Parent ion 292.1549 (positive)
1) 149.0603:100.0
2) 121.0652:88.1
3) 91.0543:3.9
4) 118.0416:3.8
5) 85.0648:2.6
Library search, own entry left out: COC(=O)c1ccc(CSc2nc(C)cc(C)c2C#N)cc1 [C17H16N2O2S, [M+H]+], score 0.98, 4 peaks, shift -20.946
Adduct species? [M+H]+
What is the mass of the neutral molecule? 291.1471
What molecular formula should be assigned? C16H21NO4
Are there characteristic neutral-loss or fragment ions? 91.0543 = benzyl/tropylium
Proposed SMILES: COC(=O)c1ccc(CN(C)C(=O)C2CCOCC2)cc1
Instrument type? Bruker timsTOF Pro 2
Collision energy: 40 eV
Collision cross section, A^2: 171.7
